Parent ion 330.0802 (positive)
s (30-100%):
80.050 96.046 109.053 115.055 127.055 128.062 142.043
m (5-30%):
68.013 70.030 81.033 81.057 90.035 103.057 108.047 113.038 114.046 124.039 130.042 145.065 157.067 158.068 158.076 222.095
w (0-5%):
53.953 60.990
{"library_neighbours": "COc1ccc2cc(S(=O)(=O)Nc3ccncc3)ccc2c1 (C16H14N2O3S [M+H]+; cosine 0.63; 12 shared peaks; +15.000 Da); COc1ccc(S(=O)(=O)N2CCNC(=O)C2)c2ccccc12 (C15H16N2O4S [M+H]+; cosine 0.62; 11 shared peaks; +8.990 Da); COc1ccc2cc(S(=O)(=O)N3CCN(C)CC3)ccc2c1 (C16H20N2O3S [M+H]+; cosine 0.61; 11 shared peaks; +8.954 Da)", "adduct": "[M+H]+", "neutral_mass": "329.0722", "candidate_formulas": "C17H15NO4S (+2.3 ppm), C10H15F3N3O4P (-7.0 ppm), C8H14F2N5O5P (+8.7 ppm), C7H16ClF4N5OS (+8.8 ppm); 75 CHNOPSFCl formulas within 10 ppm", "formula": "C17H15NO4S", "precursor_ion": "C17H16NO4S+", "fragments": "145.065 C10H9O+, 142.043 C10H6O+, 128.062 C10H8+, 127.055 C10H7+, 115.055 C9H7+, 114.046 C9H6+, 109.053 C6H7NO+, 80.050 C5H6N+", "groups": "phenol, methoxy, aniline nitrogen, sulfonamide, benzene ring", "smiles": "COc1ccc2cc(S(=O)(=O)Nc3cccc(O)c3)ccc2c1", "instrument": "Bruker timsTOF Pro 2", "collision_energy": "60 eV"}
